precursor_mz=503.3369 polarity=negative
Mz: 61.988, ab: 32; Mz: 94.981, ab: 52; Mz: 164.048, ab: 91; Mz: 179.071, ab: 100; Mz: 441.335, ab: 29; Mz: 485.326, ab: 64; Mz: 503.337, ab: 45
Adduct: [M-H]-
Formula: C30H48O6
Precursor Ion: C30H47O6-
Fragments: 485.326 C30H45O5-, 441.335 C29H45O3-
Np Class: Terpenoids / Triterpenoids
Name: Myrianthic acid
Smiles: CC1CCC2(C(=O)O)CCC3(C)C(=CCC4C5(C)CC(O)C(O)C(C)(CO)C5CCC43C)C2C1(C)O
Reported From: Rubus coreanus, Rosa laevigata, Myrianthus arboreus, Actinidia chinensis and others
Instrument: Orbitrap ID-X
Collision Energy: NCE 45
